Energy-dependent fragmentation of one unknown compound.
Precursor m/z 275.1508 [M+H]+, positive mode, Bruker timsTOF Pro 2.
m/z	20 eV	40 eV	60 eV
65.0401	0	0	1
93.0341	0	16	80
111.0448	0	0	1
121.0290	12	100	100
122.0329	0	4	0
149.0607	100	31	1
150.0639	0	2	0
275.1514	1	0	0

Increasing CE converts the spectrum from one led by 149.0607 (C9H9O2+) to one led by 121.0290 (C7H5O2+).
Fragments: 149.0607 C9H9O2+, 121.0290 C7H5O2+, 93.0341 C6H5O+
Formula: C14H18N4O2
Name: 4-ethoxy-N-methyl-N-[(1-methyl-1H-1,2,4-triazol-5-yl)methyl]benzamide
Smiles: CCOc1ccc(C(=O)N(C)Cc2ncnn2C)cc1
